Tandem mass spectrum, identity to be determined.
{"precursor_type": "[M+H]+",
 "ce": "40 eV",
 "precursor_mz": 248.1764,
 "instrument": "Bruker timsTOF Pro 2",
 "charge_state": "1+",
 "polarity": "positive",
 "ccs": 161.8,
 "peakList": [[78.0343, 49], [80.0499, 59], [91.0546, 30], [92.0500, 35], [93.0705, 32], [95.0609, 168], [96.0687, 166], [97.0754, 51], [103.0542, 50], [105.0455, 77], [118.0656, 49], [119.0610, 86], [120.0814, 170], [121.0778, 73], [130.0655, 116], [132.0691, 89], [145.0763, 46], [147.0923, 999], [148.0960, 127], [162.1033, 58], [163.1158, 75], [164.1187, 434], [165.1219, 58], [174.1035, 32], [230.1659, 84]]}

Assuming [M+H]+, subtracting the adduct gives 248.1764 - 1.0073 = 247.1691 Da for the neutral.
Within 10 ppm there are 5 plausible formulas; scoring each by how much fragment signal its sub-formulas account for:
C11H22FN3O2 -1.9 ppm, 10%
C14H21N3O +2.7 ppm, 88%
C12H26NO2P -4.0 ppm, 2%
C7H18FN9 +8.9 ppm, 77%
m/z 230.1659 fits C14H20N3+ from C14H21N3O but has no sub-formula in C7H18FN9.
The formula C14H21N3O best accounts for the observed fragments, at +2.7 ppm and RDBE 6.
Fragment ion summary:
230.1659 C14H20N3+, loss of water (H2O)
164.1187 C9H14N3+, loss of C5H8O
147.0923 C9H11N2+, loss of C5H11NO
132.0691 C8H8N2+, loss of C6H14NO
130.0655 C9H8N+, loss of C5H14N2O
121.0778 C7H9N2+, loss of C7H13NO
119.0610 C7H7N2+, loss of C7H15NO
105.0455 C6H5N2+, loss of C8H17NO
95.0609 C5H7N2+, loss of C9H15NO
The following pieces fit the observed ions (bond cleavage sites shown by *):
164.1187 *Nc1ccc(N2CCCC2)cn1
147.0923 *c1ccc(N2CCCC2)cn1
95.0609 *Nc1ccc(*)cn1
The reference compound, CCC(C)C(=O)Nc1ccc(N2CCCC2)cn1, has the formula C14H21N3O.
